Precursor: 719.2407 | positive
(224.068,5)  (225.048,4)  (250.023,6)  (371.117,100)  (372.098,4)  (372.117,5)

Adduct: [2M+Na]+
Formula: C16H20N4O3S
Smiles: COC(=O)CCCc1nnc(NC(=O)NCc2ccc(C)cc2)s1
Name: methyl 4-[5-({[(4-methylphenyl)methyl]carbamoyl}amino)-1,3,4-thiadiazol-2-yl]butanoate
Instrument: Bruker timsTOF Pro 2
Collision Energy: 20/40/60 eV combined
Ccs: 247.7
